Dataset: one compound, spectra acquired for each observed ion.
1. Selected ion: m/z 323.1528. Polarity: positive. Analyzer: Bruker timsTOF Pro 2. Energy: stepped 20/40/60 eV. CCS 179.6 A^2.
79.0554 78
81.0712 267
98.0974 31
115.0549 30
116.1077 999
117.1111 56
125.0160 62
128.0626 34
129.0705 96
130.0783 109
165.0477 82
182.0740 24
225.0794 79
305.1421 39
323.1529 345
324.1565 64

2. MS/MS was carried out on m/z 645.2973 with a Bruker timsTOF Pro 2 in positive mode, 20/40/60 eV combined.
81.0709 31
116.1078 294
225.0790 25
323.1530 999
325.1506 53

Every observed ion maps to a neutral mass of 322.1455 from 323.1528 as [M+H]+; 322.1450 from 645.2973 as [2M+H]+.
Formula: C17H23ClN2O2
Fragments: from the [M+H]+ precursor, 165.0477 C10H10Cl+; 130.0783 C10H10+; 129.0705 C10H9+; 116.1077 C6H14NO+; 81.0712 C6H9+
Smiles: O=C(NC1CCC(CO)C1)NC1CC(c2cccc(Cl)c2)C1
